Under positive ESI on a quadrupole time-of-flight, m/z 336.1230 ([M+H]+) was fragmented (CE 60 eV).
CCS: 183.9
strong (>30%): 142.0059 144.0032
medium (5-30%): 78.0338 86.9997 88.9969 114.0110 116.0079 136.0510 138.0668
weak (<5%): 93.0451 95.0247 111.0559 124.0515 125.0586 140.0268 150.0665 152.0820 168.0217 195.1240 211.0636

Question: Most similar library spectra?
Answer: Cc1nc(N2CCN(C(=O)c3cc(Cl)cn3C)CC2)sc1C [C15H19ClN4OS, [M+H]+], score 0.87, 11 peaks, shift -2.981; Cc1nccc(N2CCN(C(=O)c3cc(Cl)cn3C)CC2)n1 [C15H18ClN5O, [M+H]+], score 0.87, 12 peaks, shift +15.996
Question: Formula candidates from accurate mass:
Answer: C13H17N7O2S (-2.1 ppm), C15H18ClN5O2 (+2.4 ppm), C13H19F6NS (+4.4 ppm), C11H16F3N7S (+5.1 ppm), C12H22ClN5O2S (-7.6 ppm); 68 CHNOPSFCl formulas within 10 ppm
Question: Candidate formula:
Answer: C15H18ClN5O2
Question: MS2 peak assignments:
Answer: 142.0059 C6H5ClNO+; 114.0110 C5H5ClN+; 78.0338 C5H4N+
Question: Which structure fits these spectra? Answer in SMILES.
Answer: COc1cc(N2CCN(C(=O)c3cc(Cl)cn3C)CC2)ncn1
Question: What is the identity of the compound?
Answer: 4-[4-(4-chloro-1-methyl-1H-pyrrole-2-carbonyl)piperazin-1-yl]-6-methoxypyrimidine
